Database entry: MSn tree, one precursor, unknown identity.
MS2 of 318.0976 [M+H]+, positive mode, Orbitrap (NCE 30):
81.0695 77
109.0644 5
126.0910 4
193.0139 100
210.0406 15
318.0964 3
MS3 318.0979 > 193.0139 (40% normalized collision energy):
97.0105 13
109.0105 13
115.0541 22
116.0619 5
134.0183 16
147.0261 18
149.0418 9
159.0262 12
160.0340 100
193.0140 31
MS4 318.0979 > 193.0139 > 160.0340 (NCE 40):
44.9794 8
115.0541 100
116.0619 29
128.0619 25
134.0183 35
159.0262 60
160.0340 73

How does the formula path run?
C17H20NOS2+ -(C7H11NO)-> C10H9S2+ -(HS)-> C10H8S+
Based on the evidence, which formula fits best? C17H19NOS2. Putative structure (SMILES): O=C(NCCc1ccc(-c2cccs2)s1)C1CC=CCC1.
